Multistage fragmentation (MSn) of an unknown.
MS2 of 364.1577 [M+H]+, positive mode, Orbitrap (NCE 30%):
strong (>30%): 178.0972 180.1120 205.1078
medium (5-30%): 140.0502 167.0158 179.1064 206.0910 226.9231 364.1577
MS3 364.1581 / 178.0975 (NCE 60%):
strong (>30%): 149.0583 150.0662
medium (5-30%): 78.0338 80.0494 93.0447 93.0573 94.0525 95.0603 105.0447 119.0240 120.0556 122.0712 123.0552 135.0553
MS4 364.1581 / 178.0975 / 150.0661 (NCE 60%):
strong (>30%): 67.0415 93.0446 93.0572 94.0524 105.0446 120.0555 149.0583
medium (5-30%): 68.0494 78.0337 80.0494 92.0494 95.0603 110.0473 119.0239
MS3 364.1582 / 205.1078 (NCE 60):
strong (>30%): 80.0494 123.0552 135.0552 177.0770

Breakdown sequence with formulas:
C17H20F2N5O2+, minus C8H8F2N2O gives C9H12N3O+, minus C2H4 gives C7H8N3O+
C17H20F2N5O2+, minus C7H7F2NO gives C10H13N4O+
{"formula": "C17H19F2N5O2", "smiles": "CCn1nc2c(cc1=O)CN(C(=O)NC(C)c1c(F)cncc1F)CC2"}
